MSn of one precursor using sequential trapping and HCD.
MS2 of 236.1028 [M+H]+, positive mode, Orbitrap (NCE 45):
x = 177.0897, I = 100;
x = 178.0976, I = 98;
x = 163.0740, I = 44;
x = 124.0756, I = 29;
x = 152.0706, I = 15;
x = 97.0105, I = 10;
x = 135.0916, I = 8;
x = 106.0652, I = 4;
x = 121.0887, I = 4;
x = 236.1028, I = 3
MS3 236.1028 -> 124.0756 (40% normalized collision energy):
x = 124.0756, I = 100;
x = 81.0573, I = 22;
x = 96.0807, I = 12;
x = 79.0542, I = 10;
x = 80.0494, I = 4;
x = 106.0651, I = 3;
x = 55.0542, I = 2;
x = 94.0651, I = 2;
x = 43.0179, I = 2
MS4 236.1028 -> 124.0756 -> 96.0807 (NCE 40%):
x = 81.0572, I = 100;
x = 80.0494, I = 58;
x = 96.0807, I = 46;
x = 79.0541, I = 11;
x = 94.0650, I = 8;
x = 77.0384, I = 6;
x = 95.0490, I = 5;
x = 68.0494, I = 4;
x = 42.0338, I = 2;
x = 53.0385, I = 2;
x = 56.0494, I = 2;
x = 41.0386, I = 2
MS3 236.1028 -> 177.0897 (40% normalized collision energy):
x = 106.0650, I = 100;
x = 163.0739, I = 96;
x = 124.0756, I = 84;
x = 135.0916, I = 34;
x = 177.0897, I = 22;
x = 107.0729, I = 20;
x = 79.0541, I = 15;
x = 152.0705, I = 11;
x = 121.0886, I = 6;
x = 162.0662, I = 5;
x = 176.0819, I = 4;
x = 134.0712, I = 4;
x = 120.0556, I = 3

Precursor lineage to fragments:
C11H14N3O3+ -(C2H3O2)-> C9H11N3O+
1. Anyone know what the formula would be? C11H13N3O3
2. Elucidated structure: Cc1cc(C)c2c(OCC(=O)O)nn(C)c2n1
